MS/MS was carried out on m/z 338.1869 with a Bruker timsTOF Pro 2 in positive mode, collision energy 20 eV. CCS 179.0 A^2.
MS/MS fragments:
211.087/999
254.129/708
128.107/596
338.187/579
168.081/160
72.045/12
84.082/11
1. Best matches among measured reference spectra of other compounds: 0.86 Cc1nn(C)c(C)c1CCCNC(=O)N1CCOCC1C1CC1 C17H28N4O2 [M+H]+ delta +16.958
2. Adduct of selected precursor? [M+H]+
3. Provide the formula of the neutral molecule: C20H23N3O2
4. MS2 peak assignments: 254.129 C15H16N3O+, 211.087 C13H11N2O+, 168.081 C12H10N+, 128.107 C7H14NO+
5. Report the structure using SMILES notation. O=C(NCc1cccc(-c2ccccn2)c1)N1CCOCC1C1CC1
